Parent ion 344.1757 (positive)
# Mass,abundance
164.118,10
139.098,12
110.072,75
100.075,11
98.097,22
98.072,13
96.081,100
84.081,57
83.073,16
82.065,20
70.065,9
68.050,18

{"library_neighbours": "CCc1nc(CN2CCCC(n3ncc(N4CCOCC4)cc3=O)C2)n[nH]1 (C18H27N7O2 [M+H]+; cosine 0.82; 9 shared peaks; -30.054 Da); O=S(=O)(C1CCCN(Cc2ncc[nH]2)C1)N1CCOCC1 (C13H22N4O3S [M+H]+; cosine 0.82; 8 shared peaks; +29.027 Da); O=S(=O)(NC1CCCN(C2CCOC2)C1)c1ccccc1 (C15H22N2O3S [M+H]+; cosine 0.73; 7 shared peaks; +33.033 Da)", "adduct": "[M+H]+", "candidate_formulas": "C22H21N3O (-0.1 ppm), C14H25N5O3S (+1.8 ppm), C12H27F2N5S2 (+2.4 ppm), C15H18FN9 (+4.4 ppm), C20H26NO2P (-4.9 ppm); 44 CHNOPSFCl formulas within 10 ppm", "formula": "C14H25N5O3S", "rdbe": "5", "smiles": "CCc1nc(CN2CCCC(S(=O)(=O)N3CCOCC3)C2)n[nH]1", "instrument": "Bruker timsTOF Pro 2", "collision_energy": "60 eV", "ccs": "179.1"}
